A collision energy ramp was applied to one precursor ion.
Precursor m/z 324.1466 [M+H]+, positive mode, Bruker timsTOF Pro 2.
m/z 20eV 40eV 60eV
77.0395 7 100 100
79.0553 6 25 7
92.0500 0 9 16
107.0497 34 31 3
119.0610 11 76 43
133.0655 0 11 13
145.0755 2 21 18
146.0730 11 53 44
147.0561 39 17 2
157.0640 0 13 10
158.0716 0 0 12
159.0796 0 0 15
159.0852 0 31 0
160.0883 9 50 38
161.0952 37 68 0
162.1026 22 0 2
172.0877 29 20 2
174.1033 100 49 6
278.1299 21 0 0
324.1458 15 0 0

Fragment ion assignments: 158.0716 C9H8N3+; 107.0497 C7H7O+; 92.0500 C6H6N+; 79.0553 C6H7+; 77.0395 C6H5+
MolecularFormula: C17H17N5O2
Suggested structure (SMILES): CCc1nnnn1-c1ccccc1NC(=O)COc1ccccc1
Annotated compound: N-[2-(5-ethyl-1H-1,2,3,4-tetrazol-1-yl)phenyl]-2-phenoxyacetamide
